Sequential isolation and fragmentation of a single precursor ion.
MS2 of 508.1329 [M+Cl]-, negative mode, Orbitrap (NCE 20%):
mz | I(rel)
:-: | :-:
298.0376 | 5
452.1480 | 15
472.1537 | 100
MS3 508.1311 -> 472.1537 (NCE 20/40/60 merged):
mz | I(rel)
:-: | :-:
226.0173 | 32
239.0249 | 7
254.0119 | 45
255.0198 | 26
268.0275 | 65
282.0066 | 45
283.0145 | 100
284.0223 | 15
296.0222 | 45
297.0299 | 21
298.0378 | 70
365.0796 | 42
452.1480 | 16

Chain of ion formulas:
C23H25Cl2FN5O3- -(ClH)-> C23H24ClFN5O3-
{"formula": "C23H25ClFN5O3", "name": "Sapitinib", "smiles": "CNC(=O)CN1CCC(Oc2cc3c(Nc4cccc(Cl)c4F)ncnc3cc2OC)CC1"}
